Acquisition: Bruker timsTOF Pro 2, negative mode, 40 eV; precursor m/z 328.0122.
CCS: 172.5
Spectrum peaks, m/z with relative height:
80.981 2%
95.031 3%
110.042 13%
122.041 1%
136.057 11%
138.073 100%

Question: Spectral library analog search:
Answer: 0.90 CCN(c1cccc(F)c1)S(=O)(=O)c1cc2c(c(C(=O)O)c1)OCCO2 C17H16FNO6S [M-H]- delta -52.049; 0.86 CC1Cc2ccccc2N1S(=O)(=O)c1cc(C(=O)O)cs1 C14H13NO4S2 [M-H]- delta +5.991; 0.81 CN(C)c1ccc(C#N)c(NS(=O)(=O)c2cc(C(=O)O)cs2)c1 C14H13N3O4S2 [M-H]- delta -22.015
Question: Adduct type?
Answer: [M-H]-
Question: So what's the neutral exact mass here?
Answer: 329.0192
Question: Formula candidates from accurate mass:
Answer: C13H12FNO4S2 (+0.9 ppm), C14H11ClF2NO2P (+3.3 ppm), C10H4N9O3P (+6.1 ppm), C16H4ClN7 (-6.7 ppm); 85 CHNOPSFCl formulas within 10 ppm
Question: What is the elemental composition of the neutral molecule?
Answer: C13H12FNO4S2
Question: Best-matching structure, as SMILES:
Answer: CCN(c1cccc(F)c1)S(=O)(=O)c1cc(C(=O)O)cs1
Question: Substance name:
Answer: 5-[ethyl(3-fluorophenyl)sulfamoyl]thiophene-3-carboxylic acid
